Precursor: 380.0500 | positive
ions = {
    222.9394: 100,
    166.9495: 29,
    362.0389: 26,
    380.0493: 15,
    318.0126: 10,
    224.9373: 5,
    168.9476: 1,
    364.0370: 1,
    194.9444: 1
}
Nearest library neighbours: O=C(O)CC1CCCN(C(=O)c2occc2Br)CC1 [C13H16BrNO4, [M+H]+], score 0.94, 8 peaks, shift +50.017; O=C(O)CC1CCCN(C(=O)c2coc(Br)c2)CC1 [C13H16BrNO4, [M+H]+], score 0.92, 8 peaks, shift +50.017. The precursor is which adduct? [M+H]+. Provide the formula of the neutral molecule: C17H18BrNO4. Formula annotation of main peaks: 362.0389 C17H17BrNO3+, 318.0126 C15H13BrNO2+, 222.9394 C9H4BrO2+, 166.9495 C7H4Br+. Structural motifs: carboxylic acid; amide; benzene ring; piperidine; furan; aryl bromide. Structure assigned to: 3-[1-(7-bromo-1-benzofuran-2-carbonyl)piperidin-3-yl]propanoic acid. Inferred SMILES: O=C(O)CCC1CCCN(C(=O)c2cc3cccc(Br)c3o2)C1. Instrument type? Bruker timsTOF Pro 2. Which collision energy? 20/40/60 eV combined. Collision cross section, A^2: 177.4.
